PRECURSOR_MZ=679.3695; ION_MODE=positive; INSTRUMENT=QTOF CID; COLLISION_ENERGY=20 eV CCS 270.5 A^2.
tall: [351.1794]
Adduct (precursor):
[2M+Na]+
So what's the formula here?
C18H24N4O2
